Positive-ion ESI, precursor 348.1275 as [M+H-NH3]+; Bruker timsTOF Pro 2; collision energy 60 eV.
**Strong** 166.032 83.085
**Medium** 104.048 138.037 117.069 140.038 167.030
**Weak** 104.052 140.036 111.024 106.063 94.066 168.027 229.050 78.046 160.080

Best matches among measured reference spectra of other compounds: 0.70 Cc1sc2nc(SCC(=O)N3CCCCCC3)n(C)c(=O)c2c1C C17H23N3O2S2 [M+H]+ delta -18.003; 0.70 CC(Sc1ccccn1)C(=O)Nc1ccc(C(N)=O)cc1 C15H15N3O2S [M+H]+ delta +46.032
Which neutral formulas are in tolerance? C15H25FN2O5S (-0.1 ppm), C16H29O5PS (-1.5 ppm), C18H24N2O4S (+3.0 ppm); 88 CHNOPSFCl formulas within 10 ppm
Elemental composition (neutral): C18H24N2O4S
Determine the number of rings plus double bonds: 8
Can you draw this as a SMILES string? CC(OC(=O)c1c(NC(=O)C2CCCCC2)sc2c1CCC2)C(N)=O
